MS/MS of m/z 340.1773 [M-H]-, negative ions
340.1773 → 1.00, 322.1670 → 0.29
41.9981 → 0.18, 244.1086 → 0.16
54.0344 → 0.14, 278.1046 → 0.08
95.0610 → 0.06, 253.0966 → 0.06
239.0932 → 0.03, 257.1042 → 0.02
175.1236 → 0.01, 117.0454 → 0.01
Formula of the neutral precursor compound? C18H23N5O2. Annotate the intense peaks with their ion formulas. 322.1670 C18H20N5O-, 278.1046 C15H12N5O-, 244.1086 C13H14N3O2-, 54.0344 C3H4N-, 41.9981 CNO-. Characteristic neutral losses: H2O (water) to 322.1670. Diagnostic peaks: 41.9981 = cyanate. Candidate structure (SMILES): Cc1cc(C(=O)Nc2ccc(C(N)=O)c(N3CCCCC3)c2)n(C)n1. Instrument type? Orbitrap ID-X. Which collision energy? stepped or merged NCE 20/45/60.
